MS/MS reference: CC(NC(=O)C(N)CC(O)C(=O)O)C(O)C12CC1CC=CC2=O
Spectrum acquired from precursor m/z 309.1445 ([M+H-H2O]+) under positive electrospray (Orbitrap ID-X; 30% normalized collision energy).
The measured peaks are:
44.0494 | 5; 119.0855 | 5; 121.0648 | 20; 145.0640 | 4; 146.0966 | 7
147.0805 | 100; 164.1073 | 8; 228.1028 | 5
